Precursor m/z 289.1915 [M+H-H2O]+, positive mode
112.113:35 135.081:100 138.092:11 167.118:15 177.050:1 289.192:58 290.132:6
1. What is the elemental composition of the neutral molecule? C17H26N2O3
2. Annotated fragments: 167.118 C9H15N2O+, 138.092 C8H12NO+, 135.081 C9H11O+, 112.113 C7H14N+
3. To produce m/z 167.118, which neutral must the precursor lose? C8H10O
4. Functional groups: alcohol; methoxy; urea; benzene ring; pyrrolidine
5. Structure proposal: COc1ccc(CNC(=O)N2CCCC2C(C)(C)O)cc1C
6. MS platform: Bruker timsTOF Pro 2
7. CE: 20 eV
8. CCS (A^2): 173.8
